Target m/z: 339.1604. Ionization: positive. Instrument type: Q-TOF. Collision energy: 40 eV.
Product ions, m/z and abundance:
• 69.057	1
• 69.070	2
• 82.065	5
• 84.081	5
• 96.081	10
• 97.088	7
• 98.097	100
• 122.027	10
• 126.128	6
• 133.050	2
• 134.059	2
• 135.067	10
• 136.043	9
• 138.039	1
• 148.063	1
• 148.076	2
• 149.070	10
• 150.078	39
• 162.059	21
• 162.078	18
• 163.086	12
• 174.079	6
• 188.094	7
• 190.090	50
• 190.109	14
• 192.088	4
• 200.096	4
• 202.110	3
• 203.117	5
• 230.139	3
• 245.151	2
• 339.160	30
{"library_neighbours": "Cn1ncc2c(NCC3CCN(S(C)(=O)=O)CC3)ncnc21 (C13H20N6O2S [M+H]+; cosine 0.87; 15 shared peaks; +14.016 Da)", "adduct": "[M+H]+", "neutral_mass": "338.1525", "candidate_formulas": "C14H28ClN2O3P (+1.5 ppm), C14H22N6O2S (+1.9 ppm), C9H23ClN10S (+4.4 ppm), C13H26N2O6S (+5.8 ppm), C14H24F6S (+8.4 ppm); 52 CHNOPSFCl formulas within 10 ppm", "formula": "C14H22N6O2S", "fragments": "190.109 C9H12N5+; 190.090 C8H16NO2S+; 162.078 C7H8N5+; 162.059 C6H12NO2S+; 150.078 C6H8N5+; 135.067 C6H7N4+; 98.097 C6H12N+; 96.081 C6H10N+", "smiles": "CCS(=O)(=O)N1CCC(CNc2ncnc3c2cnn3C)CC1"}
